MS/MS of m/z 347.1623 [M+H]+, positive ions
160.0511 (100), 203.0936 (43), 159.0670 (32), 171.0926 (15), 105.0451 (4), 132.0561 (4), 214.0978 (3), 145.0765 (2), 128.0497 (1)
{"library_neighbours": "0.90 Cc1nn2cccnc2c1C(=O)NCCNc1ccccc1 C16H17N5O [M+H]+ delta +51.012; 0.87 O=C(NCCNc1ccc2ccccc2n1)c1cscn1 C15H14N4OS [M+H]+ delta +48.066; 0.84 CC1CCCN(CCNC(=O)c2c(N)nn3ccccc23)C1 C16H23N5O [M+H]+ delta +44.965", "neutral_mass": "346.1542", "formula": "C19H18N6O", "groups": "amide, benzene ring, pyridine, pyrazole, pyrimidine", "smiles": "Cc1nn2cccnc2c1C(=O)NCCNc1ccc2ccccc2n1", "name": "2-methyl-N-{2-[(quinolin-2-yl)amino]ethyl}pyrazolo[1,5-a]pyrimidine-3-carboxamide", "instrument": "Bruker timsTOF Pro 2", "collision_energy": "40 eV", "ccs": "182.2"}
